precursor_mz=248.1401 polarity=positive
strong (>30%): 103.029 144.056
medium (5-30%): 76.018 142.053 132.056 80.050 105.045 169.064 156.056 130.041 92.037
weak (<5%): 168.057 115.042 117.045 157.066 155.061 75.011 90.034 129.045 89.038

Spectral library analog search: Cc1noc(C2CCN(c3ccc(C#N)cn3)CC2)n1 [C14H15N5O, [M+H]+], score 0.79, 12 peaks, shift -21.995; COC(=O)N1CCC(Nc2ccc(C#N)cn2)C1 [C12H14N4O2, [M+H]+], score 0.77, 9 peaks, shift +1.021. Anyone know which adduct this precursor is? [M+H]+. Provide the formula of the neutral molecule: C13H17N3O2. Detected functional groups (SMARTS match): methoxy, nitrile, pyridine, pyrrolidine. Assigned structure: COCC1CC(OC)CN1c1cc(C#N)ccn1. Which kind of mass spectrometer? Bruker timsTOF Pro 2. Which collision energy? 60 eV. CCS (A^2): 156.2.
